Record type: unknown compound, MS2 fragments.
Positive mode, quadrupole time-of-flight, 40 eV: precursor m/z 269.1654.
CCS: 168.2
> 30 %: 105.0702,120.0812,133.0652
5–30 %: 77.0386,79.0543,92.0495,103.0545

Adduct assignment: [M+H]+. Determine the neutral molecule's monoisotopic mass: 268.1576. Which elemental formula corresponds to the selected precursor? C17H21N2O+. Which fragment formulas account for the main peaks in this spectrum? 133.0652 C9H9O+, 120.0812 C8H10N+, 105.0702 C8H9+, 103.0545 C8H7+, 92.0495 C6H6N+, 77.0386 C6H5+. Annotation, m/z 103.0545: C8H7+. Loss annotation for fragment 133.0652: C8H12N2. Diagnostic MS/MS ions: 77.0386 = phenyl. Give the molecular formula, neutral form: C17H20N2O. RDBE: 9. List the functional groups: amide, benzene ring, pyridine. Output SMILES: Cc1cc(C)cc(C(=O)NCCc2cccc(C)n2)c1.
